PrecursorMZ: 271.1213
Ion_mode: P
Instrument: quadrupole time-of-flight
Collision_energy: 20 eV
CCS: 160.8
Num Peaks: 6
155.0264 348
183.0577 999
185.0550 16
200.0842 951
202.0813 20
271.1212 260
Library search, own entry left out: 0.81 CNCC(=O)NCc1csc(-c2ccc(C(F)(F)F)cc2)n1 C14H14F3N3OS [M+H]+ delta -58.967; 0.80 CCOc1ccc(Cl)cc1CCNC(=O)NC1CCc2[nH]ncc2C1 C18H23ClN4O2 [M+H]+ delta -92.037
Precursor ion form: [M+H]+
Neutral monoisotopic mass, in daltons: 270.1135
Which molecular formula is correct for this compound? C13H19ClN2O2
Annotated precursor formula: C13H20ClN2O2+
Fragment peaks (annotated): 200.0842 C10H15ClNO+; 183.0577 C10H12ClO+; 155.0264 C8H8ClO+
2D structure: CCOc1ccc(Cl)cc1CCNC(=O)CNC
Proper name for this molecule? N-[2-(5-chloro-2-ethoxyphenyl)ethyl]-2-(methylamino)acetamide
